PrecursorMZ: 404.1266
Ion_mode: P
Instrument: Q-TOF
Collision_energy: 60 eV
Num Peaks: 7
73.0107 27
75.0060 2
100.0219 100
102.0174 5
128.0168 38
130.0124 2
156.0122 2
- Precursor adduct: [M+H]+
- What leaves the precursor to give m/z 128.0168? C14H16N2O4
- Suggest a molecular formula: C19H21N3O5S
- Substructures: amide, benzene ring, morpholine, thiazole
- Structure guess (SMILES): Cc1csc(=O)n1CC(=O)N1CC(C(=O)N2CCOCC2)Oc2ccccc21
